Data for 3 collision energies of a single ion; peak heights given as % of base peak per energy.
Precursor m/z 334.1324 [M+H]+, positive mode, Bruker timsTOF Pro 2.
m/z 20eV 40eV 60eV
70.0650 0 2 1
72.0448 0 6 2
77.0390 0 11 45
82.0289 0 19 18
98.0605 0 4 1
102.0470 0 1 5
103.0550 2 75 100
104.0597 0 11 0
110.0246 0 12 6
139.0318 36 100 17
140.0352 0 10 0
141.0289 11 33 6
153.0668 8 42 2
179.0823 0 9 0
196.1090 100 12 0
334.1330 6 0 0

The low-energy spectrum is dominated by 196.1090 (C9H14N3O2+), the high-energy spectrum by 103.0550 (C8H7+).
{"fragments": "196.1090 C9H14N3O2+; 153.0668 C7H9N2O2+; 139.0318 C8H8Cl+; 110.0246 C5H4NO2+; 103.0550 C8H7+; 82.0289 C4H4NO+; 77.0390 C6H5+", "formula": "C17H20ClN3O2", "smiles": "Cc1cc(C(=O)N2CCN(C(C)c3cccc(Cl)c3)CC2)on1"}
